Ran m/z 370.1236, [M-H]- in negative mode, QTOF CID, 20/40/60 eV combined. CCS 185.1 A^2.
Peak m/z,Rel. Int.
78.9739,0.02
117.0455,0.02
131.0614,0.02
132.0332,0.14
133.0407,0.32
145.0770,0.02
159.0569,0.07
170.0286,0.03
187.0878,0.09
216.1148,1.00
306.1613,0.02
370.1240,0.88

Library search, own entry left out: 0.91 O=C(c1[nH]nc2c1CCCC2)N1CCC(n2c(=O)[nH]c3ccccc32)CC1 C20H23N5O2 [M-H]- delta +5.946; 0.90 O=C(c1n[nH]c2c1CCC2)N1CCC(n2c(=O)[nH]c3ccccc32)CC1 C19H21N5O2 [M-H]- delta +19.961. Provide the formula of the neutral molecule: C19H21N3O3S. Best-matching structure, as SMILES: O=c1[nH]c2ccccc2n1C1CCN(S(=O)(=O)Cc2ccccc2)CC1.
